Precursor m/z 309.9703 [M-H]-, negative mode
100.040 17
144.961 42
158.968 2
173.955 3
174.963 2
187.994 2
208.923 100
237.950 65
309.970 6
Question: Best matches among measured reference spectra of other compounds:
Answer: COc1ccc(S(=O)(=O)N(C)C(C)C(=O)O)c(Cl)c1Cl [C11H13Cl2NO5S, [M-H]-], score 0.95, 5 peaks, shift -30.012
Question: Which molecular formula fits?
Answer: C10H11Cl2NO4S
Question: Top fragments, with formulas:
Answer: 237.950 C7H6Cl2NO2S-; 208.923 C6H3Cl2O2S-; 144.961 C6H3Cl2-; 100.040 C4H6NO2-
Question: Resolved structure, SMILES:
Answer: N(C)(C(C)C(=O)O)S(=O)(=O)c1ccc(Cl)cc1Cl
Question: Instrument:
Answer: Bruker timsTOF Pro 2
Question: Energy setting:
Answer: 20 eV
Question: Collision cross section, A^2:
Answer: 226.8
